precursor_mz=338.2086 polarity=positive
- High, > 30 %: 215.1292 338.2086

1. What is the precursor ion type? [M+H]+
2. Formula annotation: C18H23N7
3. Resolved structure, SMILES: Cc1cnc(N(C)C2CCCN(c3ncnc4c3ccn4C)C2)nc1
4. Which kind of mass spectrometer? Orbitrap ID-X
5. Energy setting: 20% (normalized)
